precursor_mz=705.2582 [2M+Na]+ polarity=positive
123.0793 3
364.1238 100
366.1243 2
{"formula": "C19H17F2N3O", "instrument": "Bruker timsTOF Pro 2", "collision_energy": "60 eV", "ccs": "253.6"}
